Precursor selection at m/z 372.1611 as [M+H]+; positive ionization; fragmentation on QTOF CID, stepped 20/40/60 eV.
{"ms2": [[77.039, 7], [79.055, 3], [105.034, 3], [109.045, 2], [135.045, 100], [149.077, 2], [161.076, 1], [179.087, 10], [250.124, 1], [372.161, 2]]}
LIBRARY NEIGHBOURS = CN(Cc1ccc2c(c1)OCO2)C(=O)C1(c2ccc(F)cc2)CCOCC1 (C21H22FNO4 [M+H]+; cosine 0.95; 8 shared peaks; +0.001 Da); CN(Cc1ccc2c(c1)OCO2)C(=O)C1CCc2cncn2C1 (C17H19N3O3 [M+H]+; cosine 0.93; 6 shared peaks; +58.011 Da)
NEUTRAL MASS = 371.1533
FORMULA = C21H22FNO4
FRAGMENTS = 179.087 C11H12FO+, 135.045 C8H7O2+, 77.039 C6H5+
DIAGNOSTIC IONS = 135.045 = methylenedioxybenzyl or methoxybenzoyl, 109.045 = fluorobenzyl, 77.039 = phenyl
SMILES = C1Oc2ccc(CN(C)C(=O)C3(c4cccc(F)c4)CCOCC3)cc2O1
